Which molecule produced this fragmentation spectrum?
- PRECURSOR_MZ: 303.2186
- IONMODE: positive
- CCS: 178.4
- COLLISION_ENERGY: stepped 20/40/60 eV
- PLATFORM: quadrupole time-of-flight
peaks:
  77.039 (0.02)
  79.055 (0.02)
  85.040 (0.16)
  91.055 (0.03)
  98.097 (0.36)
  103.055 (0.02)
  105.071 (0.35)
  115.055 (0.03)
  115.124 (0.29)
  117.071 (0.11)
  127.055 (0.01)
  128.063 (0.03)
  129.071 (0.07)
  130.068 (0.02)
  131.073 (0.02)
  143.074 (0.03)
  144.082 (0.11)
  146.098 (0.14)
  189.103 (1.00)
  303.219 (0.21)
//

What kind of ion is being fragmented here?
[M+H]+
Identify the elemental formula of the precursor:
C17H27N4O+
Any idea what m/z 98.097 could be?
C6H12N+
Lost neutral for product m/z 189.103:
C6H14N2
What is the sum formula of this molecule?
C17H26N4O
Annotated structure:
c1cccc2c1CNC(CNC(=O)N1CCC(CN)CC1)C2
Annotated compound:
4-(aminomethyl)-N-[(1,2,3,4-tetrahydroisoquinolin-3-yl)methyl]piperidine-1-carboxamide
